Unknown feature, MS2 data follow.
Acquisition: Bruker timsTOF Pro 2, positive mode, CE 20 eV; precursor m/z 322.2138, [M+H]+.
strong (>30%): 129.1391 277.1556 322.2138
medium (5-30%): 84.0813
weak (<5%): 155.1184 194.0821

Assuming [M+H]+, subtracting the adduct gives 322.2138 - 1.0073 = 321.2065 Da for the neutral.
16 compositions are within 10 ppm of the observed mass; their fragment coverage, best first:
C17H27N3O3 +4.0 ppm, 100%
C15H29F2N3S +4.7 ppm, 98%
C10H27N9OS +1.9 ppm, 45%
C14H28FN3O4 +0.4 ppm, 43%
C15H29F2N3S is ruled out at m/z 155.1184, a fragment that C17H27N3O3 explains as C8H15N2O+.
Given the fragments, C17H27N3O3 is the most plausible formula (+4.0 ppm; RDBE 6).
Explaining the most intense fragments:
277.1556 C15H21N2O3+, loss of dimethylamine or ethylamine (C2H7N)
194.0821 C10H12NO3+, loss of C7H16N2
155.1184 C8H15N2O+, loss of C9H13NO2
129.1391 C7H17N2+, loss of C10H11NO3
84.0813 C5H10N+, loss of C12H18N2O3
Suggested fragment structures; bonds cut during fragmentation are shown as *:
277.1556 *CC1CCCN1C(=O)c1[nH]c(CC)c(C(=O)OC)c1C
194.0821 *C(=O)c1[nH]c(CC)c(C(=O)OC)c1C
155.1184 *C(=O)N1CCCC1CN(C)C
129.1391 *N1CCCC1CN(C)C
These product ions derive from CCc1[nH]c(C(=O)N2CCCC2CN(C)C)c(C)c1C(=O)OC, molecular formula C17H27N3O3.
